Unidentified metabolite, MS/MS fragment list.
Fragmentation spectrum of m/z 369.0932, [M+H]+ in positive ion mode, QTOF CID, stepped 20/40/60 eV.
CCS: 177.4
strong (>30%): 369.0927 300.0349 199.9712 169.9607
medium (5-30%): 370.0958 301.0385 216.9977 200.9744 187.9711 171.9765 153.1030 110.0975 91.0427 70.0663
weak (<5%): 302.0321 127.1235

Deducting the [M+H]+ adduct from the precursor gives 369.0932 - 1.0073 = 368.0859 Da.
Allowing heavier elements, C15H21BrN4O2 fits at +3.1 ppm (RDBE 7).
MS2 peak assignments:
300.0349 C11H15BrN3O2+, loss of C4H7N
216.9977 C7H10BrN2O+, loss of C8H12N2O
199.9712 C7H7BrNO+, loss of C8H15N3O
187.9711 C6H7BrNO+, loss of C9H15N3O
171.9765 C6H7BrN+, loss of C9H15N3O2
169.9607 C6H5BrN+, loss of C9H17N3O2
153.1030 C8H13N2O+, loss of C7H9BrN2O
110.0975 C7H12N+, loss of C8H10BrN3O2
70.0663 C4H8N+, loss of C11H14BrN3O2
These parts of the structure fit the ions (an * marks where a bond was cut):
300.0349 *CC(*)CNC(=O)NCc1cc(Br)cnc1OC
216.9977 *NCc1cc(Br)cnc1OC
199.9712 *Cc1cc(Br)cnc1OC
187.9711 *c1cc(Br)cnc1OC
Formula C15H21BrN4O2 - structure COc1ncc(Br)cc1CNC(=O)NCC1CCN1C1CC1.
